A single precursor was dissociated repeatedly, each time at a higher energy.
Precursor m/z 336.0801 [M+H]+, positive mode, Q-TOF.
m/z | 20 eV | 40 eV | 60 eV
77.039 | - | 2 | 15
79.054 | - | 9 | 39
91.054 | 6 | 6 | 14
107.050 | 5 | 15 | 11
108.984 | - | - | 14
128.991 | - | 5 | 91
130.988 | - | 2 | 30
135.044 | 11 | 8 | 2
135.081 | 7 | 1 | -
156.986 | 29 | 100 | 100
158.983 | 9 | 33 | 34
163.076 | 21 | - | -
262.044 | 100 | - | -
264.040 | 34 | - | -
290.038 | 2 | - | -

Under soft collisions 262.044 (C14H10ClFNO+) leads; under hard collisions 156.986 (C7H3ClFO+) leads.
Question: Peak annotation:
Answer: 262.044 C14H10ClFNO+; 156.986 C7H3ClFO+; 135.044 C8H7O2+; 128.991 C6H3ClF+; 108.984 C6H2Cl+; 107.050 C7H7O+; 91.054 C7H7+; 79.054 C6H7+
Question: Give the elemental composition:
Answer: C17H15ClFNO3
Question: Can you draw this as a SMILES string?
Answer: CCOC(=O)C(NC(=O)c1cc(Cl)ccc1F)c1ccccc1
